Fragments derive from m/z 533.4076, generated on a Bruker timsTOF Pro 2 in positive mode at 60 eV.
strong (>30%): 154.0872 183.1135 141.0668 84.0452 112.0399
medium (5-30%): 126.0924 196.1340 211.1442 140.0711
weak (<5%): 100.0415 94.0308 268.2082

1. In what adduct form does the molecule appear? [2M+H]+
2. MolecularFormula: C15H26N2O2
3. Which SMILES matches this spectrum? CC(C)N1CC(C(=O)N2CC(C)(C)C2(C)C)CC1=O
